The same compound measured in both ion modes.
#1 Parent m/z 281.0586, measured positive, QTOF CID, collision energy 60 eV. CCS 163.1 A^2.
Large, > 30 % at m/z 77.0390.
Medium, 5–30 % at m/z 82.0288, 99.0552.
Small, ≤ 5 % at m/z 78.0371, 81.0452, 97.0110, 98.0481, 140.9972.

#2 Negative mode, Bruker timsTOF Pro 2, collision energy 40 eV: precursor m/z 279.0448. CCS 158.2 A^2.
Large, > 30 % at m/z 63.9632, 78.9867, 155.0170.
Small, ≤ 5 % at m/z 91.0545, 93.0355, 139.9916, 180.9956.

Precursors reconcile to 280.0513 from 281.0586 as [M+H]+, 280.0521 from 279.0448 as [M-H]-.
- What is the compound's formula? C12H12N2O4S
- Main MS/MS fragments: from the [M+H]+ precursor, 99.0552 C4H7N2O+, 98.0481 C4H6N2O+, 82.0288 C4H4NO+, 77.0390 C6H5+
- Enter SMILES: Cc1cc(NC(=O)CS(=O)(=O)c2ccccc2)on1
- Substance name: 2-(benzenesulfonyl)-N-(3-methyl-1,2-oxazol-5-yl)acetamide
